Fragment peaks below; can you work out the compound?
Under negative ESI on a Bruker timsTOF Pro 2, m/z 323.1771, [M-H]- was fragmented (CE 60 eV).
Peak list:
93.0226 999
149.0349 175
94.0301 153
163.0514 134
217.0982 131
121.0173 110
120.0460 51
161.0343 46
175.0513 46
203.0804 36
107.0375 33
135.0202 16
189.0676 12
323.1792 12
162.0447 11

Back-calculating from [M-H]-, 323.1771 + 1.0073 yields a neutral mass of 324.1844 Da.
Taking C20H24N2O2 from the 26 candidates at 10 ppm (+1.8 ppm error, RDBE 10).
What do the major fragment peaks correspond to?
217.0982 C12H13N2O2-, loss of C8H10
163.0514 C8H7N2O2-, loss of C12H16
161.0343 C8H5N2O2-, loss of C12H18
149.0349 C7H5N2O2-, loss of C13H18
121.0173 C6H3NO2-, loss of C14H20N
94.0301 C5H4NO-, loss of C15H19NO
93.0226 C5H3NO-, loss of C15H20NO
Fragment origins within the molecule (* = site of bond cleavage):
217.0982 *CC1CCN(C(=O)c2ccc(O)nc2)CC1
121.0173 *C(=O)c1ccc(O)nc1
94.0301 *c1ccc(O)nc1
93.0226 *c1ccc(O)nc1
With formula C20H24N2O2, the structure that explains the spectrum is Cc1ccc(CCC2CCN(C(=O)c3ccc(O)nc3)CC2)cc1.
